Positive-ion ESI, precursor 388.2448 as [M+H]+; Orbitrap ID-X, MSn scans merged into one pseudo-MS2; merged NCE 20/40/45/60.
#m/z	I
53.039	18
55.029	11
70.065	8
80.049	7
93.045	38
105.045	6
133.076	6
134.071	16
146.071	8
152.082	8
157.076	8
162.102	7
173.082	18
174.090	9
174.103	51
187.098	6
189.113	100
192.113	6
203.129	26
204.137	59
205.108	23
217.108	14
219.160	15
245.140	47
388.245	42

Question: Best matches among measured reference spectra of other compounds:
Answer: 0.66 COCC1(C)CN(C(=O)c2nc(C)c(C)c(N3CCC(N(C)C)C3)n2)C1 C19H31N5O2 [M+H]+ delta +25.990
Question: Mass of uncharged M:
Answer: 387.2383
Question: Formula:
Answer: C19H29N7O2
Question: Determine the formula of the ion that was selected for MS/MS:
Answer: C19H30N7O2+
Question: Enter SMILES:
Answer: CCc1noc(CN(C)C(=O)c2nc(C)c(C)c(N3CCC(N(C)C)C3)n2)n1
